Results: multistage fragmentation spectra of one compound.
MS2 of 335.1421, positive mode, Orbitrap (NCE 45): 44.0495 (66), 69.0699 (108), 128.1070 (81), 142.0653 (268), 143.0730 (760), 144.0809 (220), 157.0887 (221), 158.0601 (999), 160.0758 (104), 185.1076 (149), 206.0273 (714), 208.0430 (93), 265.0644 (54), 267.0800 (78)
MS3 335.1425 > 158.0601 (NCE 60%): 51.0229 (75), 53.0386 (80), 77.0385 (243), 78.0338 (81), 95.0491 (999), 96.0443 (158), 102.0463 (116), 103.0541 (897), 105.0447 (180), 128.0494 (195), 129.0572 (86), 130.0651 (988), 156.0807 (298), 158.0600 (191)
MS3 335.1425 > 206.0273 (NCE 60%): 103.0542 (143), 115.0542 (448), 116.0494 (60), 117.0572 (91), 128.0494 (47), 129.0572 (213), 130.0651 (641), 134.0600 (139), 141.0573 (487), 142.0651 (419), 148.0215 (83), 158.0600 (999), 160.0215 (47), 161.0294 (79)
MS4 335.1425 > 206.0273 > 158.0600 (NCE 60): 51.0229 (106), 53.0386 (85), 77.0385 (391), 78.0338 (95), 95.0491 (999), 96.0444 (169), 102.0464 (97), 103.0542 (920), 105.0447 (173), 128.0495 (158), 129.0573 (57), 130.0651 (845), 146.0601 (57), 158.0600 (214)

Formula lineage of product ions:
C17H23N2O3S+ -(C7H15NO)-> C10H8NO2S+ -(OS)-> C10H8NO+
ADDUCT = [M+H]+
FORMULA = C17H22N2O3S
SMILES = CCC1(C)COCCN1S(=O)(=O)c1c(C)ccc2ncccc12
